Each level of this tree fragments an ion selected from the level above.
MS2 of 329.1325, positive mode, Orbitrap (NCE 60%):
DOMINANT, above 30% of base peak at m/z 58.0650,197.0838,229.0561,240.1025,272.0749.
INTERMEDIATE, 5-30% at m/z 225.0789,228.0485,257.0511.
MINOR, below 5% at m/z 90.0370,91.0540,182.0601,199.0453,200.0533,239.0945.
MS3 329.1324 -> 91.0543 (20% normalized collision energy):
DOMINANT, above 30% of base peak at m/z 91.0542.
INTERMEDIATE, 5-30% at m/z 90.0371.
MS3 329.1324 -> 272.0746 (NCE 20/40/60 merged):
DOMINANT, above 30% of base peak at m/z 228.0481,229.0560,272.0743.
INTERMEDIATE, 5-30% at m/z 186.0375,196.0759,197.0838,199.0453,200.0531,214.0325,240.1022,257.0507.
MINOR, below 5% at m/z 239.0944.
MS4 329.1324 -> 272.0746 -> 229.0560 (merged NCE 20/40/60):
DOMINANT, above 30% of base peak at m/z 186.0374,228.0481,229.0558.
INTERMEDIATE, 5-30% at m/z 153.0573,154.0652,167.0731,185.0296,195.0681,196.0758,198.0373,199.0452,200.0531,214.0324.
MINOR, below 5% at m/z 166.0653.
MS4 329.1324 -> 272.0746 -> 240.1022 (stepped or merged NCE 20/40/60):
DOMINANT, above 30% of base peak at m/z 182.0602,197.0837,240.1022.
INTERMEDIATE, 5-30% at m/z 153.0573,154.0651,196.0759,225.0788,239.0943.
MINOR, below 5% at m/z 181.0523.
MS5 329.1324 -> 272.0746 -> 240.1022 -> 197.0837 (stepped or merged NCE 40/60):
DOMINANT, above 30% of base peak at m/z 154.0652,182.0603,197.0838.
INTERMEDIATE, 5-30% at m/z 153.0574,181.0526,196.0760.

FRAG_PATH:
C18H21N2O2S+ -(C3H7N)-> C15H14NO2S+ -(C2H3O)-> C13H11NOS+
C18H21N2O2S+ -(C3H7N)-> C15H14NO2S+ -(S)-> C15H14NO2+ -(C2H3O)-> C13H11NO+
Q: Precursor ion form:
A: [M+H]+
Q: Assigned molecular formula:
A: C18H20N2O2S
Q: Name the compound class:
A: Quinolines and derivatives / Benzoquinolines
Q: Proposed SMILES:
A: c12cc(OC)ccc1nc1ccc(OC)cc1c2SCCCN
